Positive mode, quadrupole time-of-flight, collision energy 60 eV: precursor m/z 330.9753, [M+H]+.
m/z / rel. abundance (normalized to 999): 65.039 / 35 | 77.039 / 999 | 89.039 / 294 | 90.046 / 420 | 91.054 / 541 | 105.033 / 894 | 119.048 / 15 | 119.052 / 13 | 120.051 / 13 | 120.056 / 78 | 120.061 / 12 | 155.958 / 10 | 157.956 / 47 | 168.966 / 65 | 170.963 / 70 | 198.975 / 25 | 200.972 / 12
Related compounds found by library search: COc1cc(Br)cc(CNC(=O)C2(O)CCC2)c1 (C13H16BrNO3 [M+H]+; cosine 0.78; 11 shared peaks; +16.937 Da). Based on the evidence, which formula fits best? C11H11BrN2O3S. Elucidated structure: c1(Br)cc(C)c(S(=O)(=O)n2cccn2)cc1OC.
